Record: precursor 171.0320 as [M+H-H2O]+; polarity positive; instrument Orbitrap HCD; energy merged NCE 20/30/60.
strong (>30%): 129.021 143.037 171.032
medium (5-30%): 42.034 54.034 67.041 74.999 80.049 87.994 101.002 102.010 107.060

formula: C7H9ClN2O2
groups: carboxylic acid, pyrazole, aryl chloride
smiles: n1(C)cc(Cl)c(CCC(=O)O)n1
